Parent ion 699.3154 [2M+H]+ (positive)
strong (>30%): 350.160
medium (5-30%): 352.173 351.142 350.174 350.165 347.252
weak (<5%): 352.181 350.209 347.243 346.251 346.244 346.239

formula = C19H19N5O2
fragments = 350.160 C19H20N5O2+
instrument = Bruker timsTOF Pro 2
collision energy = 20 eV
ccs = 257.6
